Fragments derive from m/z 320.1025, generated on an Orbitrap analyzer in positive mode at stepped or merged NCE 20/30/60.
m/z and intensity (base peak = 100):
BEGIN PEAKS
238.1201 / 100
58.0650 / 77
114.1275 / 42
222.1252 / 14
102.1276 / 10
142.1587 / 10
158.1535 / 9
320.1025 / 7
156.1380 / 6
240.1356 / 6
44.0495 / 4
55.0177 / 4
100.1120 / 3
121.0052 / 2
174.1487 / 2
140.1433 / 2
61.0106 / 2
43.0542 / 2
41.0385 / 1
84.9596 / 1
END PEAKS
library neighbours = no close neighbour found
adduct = [M+H]+
formula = C9H23NO7P2
precursor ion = C9H24NO7P2+
fragments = 238.1201 C9H21NO4P+; 114.1275 C7H16N+; 58.0650 C3H8N+
name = Ibandronic Acid
smiles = C(O)(CCN(C)CCCCC)(P(=O)(O)O)P(=O)(O)O
